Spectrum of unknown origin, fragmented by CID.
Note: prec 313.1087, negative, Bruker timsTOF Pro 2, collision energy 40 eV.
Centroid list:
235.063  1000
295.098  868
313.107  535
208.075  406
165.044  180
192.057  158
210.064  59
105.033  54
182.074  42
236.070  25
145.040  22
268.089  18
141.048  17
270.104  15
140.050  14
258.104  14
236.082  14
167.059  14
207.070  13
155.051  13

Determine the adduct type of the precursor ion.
[M-H]-
What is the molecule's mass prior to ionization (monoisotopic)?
314.1168
Deduce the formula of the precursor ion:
C19H13N4O-
Can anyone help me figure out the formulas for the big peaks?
295.098 C19H11N4-, 235.063 C13H7N4O-, 192.057 C12H6N3-, 105.033 C7H5O-
Formula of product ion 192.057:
C12H6N3-
NEUTRAL_LOSSES:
H2O (water) to 295.098; C6H6 (benzene) to 235.063
Provide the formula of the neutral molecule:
C19H14N4O
Unsaturation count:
15
Substructure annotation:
amide, benzene ring, imidazole, pyrimidine
Proposed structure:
O=C(Nc1c(-c2ccccc2)nc2ncccn12)c1ccccc1
